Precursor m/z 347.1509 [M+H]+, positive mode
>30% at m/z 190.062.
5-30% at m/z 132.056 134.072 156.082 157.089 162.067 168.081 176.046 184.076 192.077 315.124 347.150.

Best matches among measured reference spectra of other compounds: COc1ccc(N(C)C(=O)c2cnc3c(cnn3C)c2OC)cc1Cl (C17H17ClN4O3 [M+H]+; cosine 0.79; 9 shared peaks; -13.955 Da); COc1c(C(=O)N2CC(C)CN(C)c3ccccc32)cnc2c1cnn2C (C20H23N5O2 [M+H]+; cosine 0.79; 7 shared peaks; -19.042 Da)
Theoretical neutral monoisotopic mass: 346.1430
Formula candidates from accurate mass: C17H19FN4O3 (-1.4 ppm), C20H18N4O2 (+1.9 ppm), C11H25Cl2FN6O (-4.2 ppm), C18H17F3N4 (+8.9 ppm); 72 CHNOPSFCl formulas within 10 ppm
Candidate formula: C20H18N4O2
Elemental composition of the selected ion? C20H19N4O2+
Which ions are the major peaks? 192.077 C9H10N3O2+; 190.062 C9H8N3O2+; 176.046 C8H6N3O2+; 168.081 C12H10N+; 162.067 C8H8N3O+
Rings/DBs: 14
Detected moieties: amide, methoxy, benzene ring, pyridine, pyrazole
Any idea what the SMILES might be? COc1c(C(=O)N(C)c2cccc3ccccc23)cnc2c1cnn2C
Instrument: Bruker timsTOF Pro 2
Which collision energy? 40 eV
Collision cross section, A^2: 178.6
